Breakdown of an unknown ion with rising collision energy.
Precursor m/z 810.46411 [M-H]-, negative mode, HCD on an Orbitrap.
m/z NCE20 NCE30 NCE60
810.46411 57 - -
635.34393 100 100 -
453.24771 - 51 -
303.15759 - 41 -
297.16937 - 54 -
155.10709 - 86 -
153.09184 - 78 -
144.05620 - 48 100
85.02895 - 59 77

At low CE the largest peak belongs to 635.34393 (C35H47N4O7-); by high CE, 144.05620 (C8H6N3-) is largest.
Peak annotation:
635.34393 C35H47N4O7-, 453.24771 C24H37O8-, 144.05620 C8H6N3-, 85.02895 C4H5O2-
Predicted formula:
C43H65N5O10
Structure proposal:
CCC1OC(=O)C(C)C(=O)C(C)C(OC2OC(C)CC(N(C)C)C2O)C(C)(OC)CC(C)C(=O)C(C)C2N(CCCCn3cnc(-c4cccnc4)c3)C(=O)OC12C
Identity:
Telithromycin
